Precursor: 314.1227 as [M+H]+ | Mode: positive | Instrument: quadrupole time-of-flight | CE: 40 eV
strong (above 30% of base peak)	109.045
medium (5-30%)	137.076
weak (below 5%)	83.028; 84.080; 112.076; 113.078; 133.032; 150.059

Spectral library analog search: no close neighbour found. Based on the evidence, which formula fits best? C15H20FNO3S. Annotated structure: CCC(C(=O)NC1CCS(=O)(=O)CC1)c1ccc(F)cc1. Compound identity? N-(1,1-dioxo-1lambda6-thian-4-yl)-2-(4-fluorophenyl)butanamide.
